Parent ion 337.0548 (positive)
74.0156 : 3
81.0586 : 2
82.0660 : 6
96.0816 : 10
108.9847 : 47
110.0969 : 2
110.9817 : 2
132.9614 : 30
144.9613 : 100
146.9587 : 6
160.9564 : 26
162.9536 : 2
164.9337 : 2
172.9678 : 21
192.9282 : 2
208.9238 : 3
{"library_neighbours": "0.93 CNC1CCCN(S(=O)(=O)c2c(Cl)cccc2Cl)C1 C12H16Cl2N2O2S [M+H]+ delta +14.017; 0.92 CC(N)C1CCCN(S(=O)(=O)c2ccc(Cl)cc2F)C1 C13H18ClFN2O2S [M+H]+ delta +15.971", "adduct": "[M+H]+", "neutral_mass": "336.0466", "candidate_formulas": "C11H16F4O3S2 (-0.5 ppm), C9H21O7PS2 (+2.7 ppm), C13H18Cl2N2O2S (+2.7 ppm), C14H19Cl2O3P (+7.8 ppm), C9H18FO8PS (+9.3 ppm); 115 CHNOPSFCl formulas within 10 ppm", "formula": "C13H18Cl2N2O2S", "fragments": "144.9613 C6H3Cl2+, 108.9847 C6H2Cl+, 96.0816 C6H10N+", "smiles": "CC(N)C1CCCN(S(=O)(=O)c2c(Cl)cccc2Cl)C1", "name": "1-[1-(2,6-dichlorobenzenesulfonyl)piperidin-3-yl]ethan-1-amine", "instrument": "Bruker timsTOF Pro 2", "collision_energy": "60 eV", "ccs": "167.8"}
